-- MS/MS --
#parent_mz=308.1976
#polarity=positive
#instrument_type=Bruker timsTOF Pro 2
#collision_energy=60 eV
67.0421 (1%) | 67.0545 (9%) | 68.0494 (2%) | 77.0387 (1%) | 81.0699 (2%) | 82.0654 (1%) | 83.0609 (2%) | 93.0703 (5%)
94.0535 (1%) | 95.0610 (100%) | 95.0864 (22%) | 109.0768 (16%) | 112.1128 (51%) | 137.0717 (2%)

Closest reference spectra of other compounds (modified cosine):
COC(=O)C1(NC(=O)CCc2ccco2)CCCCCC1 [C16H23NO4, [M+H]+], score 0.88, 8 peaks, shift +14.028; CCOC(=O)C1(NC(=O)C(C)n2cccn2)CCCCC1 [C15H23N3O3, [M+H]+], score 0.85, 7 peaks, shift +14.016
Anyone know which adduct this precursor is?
[M+H]+
Neutral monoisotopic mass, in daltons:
307.1896
Which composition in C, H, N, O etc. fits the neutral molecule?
C16H25N3O3
Formula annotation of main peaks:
112.1128 C7H14N+; 109.0768 C6H9N2+; 95.0864 C7H11+; 95.0610 C5H7N2+; 93.0703 C7H9+; 67.0545 C5H7+
SMILES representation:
COC(=O)C1(NC(=O)CCc2ccnn2C)CCCCCC1
What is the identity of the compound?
methyl 1-[3-(1-methyl-1H-pyrazol-5-yl)propanamido]cycloheptane-1-carboxylate
